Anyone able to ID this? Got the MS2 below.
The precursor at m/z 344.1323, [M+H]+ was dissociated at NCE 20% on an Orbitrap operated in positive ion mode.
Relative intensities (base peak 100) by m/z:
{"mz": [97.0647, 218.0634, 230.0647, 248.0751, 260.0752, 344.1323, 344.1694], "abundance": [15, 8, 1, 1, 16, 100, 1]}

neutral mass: 343.1256
precursor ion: C14H17F3N5O2+
formula: C14H16F3N5O2
groups: morpholine; imidazole; pyrimidine; trifluoromethyl
smiles: FC(F)(F)c1nc(N2CCOC3(CCCOC3)C2)c2[nH]cnc2n1
